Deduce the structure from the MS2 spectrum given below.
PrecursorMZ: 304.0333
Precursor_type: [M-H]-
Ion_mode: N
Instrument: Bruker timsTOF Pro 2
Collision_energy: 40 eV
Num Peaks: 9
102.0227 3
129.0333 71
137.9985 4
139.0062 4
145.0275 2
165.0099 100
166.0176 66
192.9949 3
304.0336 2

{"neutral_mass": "305.0401", "precursor_ion": "C11H12ClFN3O2S-", "fragments": "166.0176 C7H5ClN3-", "formula": "C11H13ClFN3O2S", "rdbe": "6", "groups": "aniline nitrogen; sulfonamide; benzene ring; pyrazole; aryl chloride", "smiles": "O=S(=O)(CCCCF)Nc1ccc2[nH]ncc2c1Cl", "name": "N-(4-chloro-1H-indazol-5-yl)-4-fluorobutane-1-sulfonamide"}
